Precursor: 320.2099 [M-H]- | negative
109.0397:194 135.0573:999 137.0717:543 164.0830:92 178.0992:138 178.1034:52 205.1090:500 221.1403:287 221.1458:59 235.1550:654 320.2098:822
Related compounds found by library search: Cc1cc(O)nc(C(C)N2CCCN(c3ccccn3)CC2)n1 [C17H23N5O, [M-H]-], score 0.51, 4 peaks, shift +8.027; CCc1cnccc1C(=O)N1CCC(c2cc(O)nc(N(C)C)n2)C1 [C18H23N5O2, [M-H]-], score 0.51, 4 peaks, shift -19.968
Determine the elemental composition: C16H27N5O2
Report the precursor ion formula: C16H26N5O2-
Single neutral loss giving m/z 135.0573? C9H19N3O
Double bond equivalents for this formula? 6
Elucidated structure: Cc1cc(O)nc(C(C)N2CCN(CC(=O)NC(C)C)CC2)n1
Instrument: Bruker timsTOF Pro 2
CE: 40 eV
CCS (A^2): 181.9
